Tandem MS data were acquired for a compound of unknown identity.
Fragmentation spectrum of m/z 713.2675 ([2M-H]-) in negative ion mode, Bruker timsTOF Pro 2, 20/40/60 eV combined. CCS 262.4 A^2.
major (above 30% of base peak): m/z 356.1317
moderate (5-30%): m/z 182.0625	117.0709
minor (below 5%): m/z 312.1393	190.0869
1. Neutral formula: C20H20FNO4
2. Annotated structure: COC(C(=O)N1CC(C(=O)O)C(c2ccccc2)C1)c1ccc(F)cc1
